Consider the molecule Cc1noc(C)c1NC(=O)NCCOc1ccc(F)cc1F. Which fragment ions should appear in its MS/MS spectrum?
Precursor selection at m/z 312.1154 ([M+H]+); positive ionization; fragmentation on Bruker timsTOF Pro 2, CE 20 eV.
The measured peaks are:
# 30-100%
182.093	174.073	113.071	72.044
# 5-30%
312.116	270.105	200.053	96.044	86.060
# 0-5%
141.067
CCS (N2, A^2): 169.8
